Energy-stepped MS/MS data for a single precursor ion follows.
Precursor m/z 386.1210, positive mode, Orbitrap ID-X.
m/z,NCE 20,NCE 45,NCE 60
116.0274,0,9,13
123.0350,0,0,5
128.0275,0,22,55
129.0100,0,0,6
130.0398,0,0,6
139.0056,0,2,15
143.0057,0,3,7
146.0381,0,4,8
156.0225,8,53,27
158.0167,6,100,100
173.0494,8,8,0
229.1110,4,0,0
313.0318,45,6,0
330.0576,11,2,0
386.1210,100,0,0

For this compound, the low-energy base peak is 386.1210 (C16H22ClFN5OS+) and the high-energy base peak is 158.0167 (C7H6ClFN+).
1. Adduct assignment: [M+H]+
2. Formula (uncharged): C16H21ClFN5OS
3. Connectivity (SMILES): c1(F)cccc(Cl)c1CNn1c(C)nnc1SCC(=O)NC(C)(C)C
